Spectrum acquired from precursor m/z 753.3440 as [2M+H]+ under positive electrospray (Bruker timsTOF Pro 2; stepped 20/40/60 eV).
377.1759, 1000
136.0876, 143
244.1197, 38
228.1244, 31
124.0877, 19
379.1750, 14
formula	C17H24N6O2S
fragments	228.1244 C12H14N5+, 136.0876 C7H10N3+
smiles	Cn1c(CNc2ccc(S(=O)(=O)N3CCCCC3)cn2)nnc1C1CC1
name	N-[(5-cyclopropyl-4-methyl-4H-1,2,4-triazol-3-yl)methyl]-5-(piperidine-1-sulfonyl)pyridin-2-amine
